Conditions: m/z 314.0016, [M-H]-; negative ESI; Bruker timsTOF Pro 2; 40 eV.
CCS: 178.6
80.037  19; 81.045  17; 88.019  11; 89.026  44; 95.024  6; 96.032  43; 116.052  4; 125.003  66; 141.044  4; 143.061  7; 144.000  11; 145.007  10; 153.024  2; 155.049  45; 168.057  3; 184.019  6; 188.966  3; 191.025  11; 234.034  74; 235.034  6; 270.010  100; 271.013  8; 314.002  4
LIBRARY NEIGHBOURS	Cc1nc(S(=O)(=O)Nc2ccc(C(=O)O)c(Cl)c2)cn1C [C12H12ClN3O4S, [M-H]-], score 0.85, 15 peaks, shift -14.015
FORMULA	C11H10ClN3O4S
FRAGMENTS	270.010 C10H9ClN3O2S-, 234.034 C10H8N3O2S-, 81.045 C4H5N2-
NAME	2-chloro-4-(1-methyl-1H-imidazole-4-sulfonamido)benzoic acid
SMILES	Cn1cnc(S(=O)(=O)Nc2ccc(C(=O)O)c(Cl)c2)c1
